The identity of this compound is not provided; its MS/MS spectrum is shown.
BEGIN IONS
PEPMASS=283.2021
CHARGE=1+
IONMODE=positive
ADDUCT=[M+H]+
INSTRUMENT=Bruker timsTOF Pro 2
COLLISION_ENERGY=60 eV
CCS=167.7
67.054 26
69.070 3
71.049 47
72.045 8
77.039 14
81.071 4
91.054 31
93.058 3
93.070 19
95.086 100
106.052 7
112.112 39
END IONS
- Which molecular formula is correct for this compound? C15H26N2O3
- Please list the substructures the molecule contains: amide
- Annotation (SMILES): NC(=O)CC(NC(=O)CC1CCCO1)C1CCCCC1
